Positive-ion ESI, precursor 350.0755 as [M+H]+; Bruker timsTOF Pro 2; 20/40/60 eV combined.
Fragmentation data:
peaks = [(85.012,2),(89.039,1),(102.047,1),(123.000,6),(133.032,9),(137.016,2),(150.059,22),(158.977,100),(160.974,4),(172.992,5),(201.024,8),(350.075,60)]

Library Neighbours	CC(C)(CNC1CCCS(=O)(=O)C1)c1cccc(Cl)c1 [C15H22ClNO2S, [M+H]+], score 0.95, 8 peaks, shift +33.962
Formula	C15H21Cl2NO2S
Fragments	201.024 C10H11Cl2+; 172.992 C8H7Cl2+; 150.059 C5H12NO2S+; 133.032 C5H9O2S+
Name	3-{[2-(3,4-dichlorophenyl)-2-methylpropyl]amino}-1lambda6-thiane-1,1-dione
Smiles	CC(C)(CNC1CCCS(=O)(=O)C1)c1ccc(Cl)c(Cl)c1
